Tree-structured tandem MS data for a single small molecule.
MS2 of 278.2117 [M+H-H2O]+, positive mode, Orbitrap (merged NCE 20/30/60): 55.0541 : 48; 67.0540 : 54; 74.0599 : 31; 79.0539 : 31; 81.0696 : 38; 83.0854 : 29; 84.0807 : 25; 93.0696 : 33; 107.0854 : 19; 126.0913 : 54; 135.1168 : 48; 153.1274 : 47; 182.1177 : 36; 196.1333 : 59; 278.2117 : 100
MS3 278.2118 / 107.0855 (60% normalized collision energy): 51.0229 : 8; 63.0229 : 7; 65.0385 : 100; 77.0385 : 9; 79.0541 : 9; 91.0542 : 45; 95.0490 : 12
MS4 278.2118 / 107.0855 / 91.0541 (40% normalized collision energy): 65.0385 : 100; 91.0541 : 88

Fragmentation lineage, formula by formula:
C17H28NO2+, minus C9H17NO2 gives C8H11+, minus CH4 gives C7H7+
Suggest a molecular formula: C17H29NO3. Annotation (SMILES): CC(O)(CC(=O)NC1CCOC2(CCCCC2)C1)C1CC1.
